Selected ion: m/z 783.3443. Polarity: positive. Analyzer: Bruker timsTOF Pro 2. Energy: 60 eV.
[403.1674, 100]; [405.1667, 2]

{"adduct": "[2M+Na]+", "neutral_mass": "380.1770", "formula": "C19H28N2O4S", "rdbe": "7"}
